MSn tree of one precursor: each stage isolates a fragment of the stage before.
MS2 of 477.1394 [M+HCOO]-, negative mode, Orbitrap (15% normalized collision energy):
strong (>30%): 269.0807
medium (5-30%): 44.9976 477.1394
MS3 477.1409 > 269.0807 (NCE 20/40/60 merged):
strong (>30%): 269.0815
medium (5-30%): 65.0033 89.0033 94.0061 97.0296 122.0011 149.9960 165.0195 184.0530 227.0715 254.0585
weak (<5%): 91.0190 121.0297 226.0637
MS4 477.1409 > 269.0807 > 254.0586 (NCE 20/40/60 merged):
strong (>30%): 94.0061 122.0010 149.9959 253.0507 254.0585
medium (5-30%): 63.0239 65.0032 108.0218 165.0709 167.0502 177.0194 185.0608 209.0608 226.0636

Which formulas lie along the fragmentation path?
C23H25O11- -(C7H12O7)-> C16H13O4- -(CH3)-> C15H10O4-
Formula: C22H24O9
Name: 5-MethoxyPinocembroside
Smiles: c12cc(OC3OC(CO)C(O)C(O)C3O)cc(OC)c1C(=O)CC(c1ccccc1)O2
